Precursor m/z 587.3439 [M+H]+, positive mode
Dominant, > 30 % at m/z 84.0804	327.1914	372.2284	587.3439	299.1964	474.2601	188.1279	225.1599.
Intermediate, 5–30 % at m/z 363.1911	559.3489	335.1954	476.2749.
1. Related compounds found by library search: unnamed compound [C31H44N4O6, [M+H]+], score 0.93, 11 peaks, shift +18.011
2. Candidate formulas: C31H46N4O7 (0.0 ppm), C28H50ClF3N2O5 (+1.0 ppm), C32H47FN4O3S (+2.3 ppm), C22H48F5N6O4P (-4.9 ppm), C29H53F3O4S2 (+4.9 ppm); 140 CHNOPSFCl formulas within 5 ppm
3. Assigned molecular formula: C31H46N4O7
4. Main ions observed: 559.3489 C30H47N4O6+, 476.2749 C25H38N3O6+, 474.2601 C25H36N3O6+, 84.0804 C5H10N+
5. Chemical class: Organic acids and derivatives > Carboxylic acids and derivatives > Amino acids, peptides, and analogues
6. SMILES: C(c1ccccc1)C1NC(=O)C(CCCCCC(=O)C(O)CO)NC(=O)C2CCCCN2C(=O)C(C(C)CC)NC1=O
7. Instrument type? Orbitrap ID-X
8. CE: 20% (normalized)
